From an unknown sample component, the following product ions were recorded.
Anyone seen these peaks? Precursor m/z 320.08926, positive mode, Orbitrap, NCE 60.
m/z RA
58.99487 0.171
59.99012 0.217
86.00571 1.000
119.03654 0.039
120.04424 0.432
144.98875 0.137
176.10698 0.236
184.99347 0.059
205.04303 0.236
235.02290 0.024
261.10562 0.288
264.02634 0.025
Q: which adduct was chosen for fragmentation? [M+H-H2O]+. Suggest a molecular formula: C15H19N3O2S2. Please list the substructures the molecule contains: amide, thioether, benzene ring. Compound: N-(3-butoxybenzoyl)-N'-(4,5-dihydro-1,3-thiazol-2-yl)thiourea. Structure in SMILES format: CCCCOc1cccc(C(=O)NC(=S)NC2=NCCS2)c1.
